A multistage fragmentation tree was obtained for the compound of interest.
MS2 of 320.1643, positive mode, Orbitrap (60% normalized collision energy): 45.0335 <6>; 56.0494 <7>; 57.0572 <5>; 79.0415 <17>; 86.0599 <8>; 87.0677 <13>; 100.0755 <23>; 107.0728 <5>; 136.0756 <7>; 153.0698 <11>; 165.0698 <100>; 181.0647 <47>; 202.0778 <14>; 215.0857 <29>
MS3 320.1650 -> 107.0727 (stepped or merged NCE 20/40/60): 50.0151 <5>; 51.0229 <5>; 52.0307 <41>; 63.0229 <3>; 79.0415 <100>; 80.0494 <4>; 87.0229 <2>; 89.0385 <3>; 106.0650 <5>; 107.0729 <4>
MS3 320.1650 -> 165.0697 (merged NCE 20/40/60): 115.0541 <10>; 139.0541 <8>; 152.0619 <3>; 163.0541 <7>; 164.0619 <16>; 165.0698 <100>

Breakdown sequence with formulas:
C21H22NO2+ -(C14H13O2)-> C7H9N+
C21H22NO2+ -(C8H13NO2)-> C13H9+
{"adduct": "[M+H]+", "formula": "C21H21NO2", "smiles": "OC1(CC#CCN2CCOCC2)c2ccccc2-c2ccccc21", "name": "9-[4-(4-morpholinyl)-2-butynyl]-9H-fluoren-9-ol"}
